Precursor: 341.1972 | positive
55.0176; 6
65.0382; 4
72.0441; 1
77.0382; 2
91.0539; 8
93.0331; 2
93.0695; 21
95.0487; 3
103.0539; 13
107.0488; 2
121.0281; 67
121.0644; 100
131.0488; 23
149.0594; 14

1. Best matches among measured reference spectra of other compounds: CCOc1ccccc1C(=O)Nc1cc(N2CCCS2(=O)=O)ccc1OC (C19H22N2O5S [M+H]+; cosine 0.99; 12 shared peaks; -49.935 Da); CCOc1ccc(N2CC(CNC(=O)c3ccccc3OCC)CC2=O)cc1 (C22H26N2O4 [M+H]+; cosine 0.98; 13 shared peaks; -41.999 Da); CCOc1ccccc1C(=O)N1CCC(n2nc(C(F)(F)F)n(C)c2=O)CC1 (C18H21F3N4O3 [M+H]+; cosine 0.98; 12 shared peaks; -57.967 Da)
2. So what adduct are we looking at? [M+H]+
3. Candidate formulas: C19H24N4O2 (0.0 ppm), C15H29FO7 (+0.6 ppm), C16H28ClF3N2 (+1.8 ppm), C12H24N10S (-2.0 ppm), C14H24F4N4O (+3.8 ppm); 19 CHNOPSFCl formulas within 5 ppm
4. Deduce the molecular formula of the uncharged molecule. C19H24N4O2
5. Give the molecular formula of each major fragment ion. 131.0488 C9H7O+, 121.0644 C8H9O+, 121.0281 C7H5O2+
6. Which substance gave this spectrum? 4-(5-CYCLOPROPYL-4H-1,2,4-TRIAZOL-3-YL)-1-(2-ETHOXYBENZOYL)PIPERIDINE
7. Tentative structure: CCOc1ccccc1C(=O)N1CCC(c2nc(C3CC3)n[nH]2)CC1
8. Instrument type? Orbitrap ID-X
9. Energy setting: NCE 60
